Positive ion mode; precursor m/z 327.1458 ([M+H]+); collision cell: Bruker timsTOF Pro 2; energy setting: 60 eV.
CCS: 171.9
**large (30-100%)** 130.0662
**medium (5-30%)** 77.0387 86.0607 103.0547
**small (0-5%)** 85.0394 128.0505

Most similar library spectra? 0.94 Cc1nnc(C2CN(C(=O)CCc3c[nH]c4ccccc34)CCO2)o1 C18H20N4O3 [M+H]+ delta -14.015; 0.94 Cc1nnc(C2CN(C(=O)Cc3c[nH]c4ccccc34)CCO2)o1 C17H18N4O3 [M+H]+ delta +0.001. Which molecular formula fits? C17H18N4O3. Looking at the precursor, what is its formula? C17H19N4O3+. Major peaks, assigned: 130.0662 C9H8N+, 86.0607 C4H8NO+, 77.0387 C6H5+. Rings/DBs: 11. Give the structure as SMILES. Cc1nnc(C2COCCN2C(=O)Cc2c[nH]c3ccccc23)o1.
